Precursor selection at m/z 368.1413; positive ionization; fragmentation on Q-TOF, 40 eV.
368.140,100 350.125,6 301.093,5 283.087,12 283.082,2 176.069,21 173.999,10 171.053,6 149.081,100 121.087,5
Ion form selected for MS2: [M+Na]+
Neutral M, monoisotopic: 345.1511
Formulas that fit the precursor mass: C14H26ClF2NO4 (+0.7 ppm), C13H18F3N7O (-1.2 ppm), C18H23N3O2S (+2.8 ppm), C20H21F2NO2 (-5.7 ppm); 59 CHNOPSFCl formulas within 10 ppm
What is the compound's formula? C18H23N3O2S
Functional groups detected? amide; lactam; nitrile; thioether; benzene ring
Inferred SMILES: C(C#N)C(C)Sc1ccccc1NC(=O)CN1CCCCCC1=O
